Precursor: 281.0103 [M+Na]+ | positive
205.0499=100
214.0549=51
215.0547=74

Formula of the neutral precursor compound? C11H6N4O2S. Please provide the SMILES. c1coc(-c2nn3c(-c4ccco4)nnc3s2)c1. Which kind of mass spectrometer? Orbitrap ID-X. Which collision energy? 20% (normalized).
